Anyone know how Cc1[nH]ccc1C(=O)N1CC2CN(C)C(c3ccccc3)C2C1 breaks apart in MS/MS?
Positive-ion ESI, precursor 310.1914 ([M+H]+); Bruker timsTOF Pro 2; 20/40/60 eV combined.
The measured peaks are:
80.050:0.06
108.045:1.00
160.113:0.13
203.155:0.29
310.192:0.59
CCS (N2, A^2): 173.7
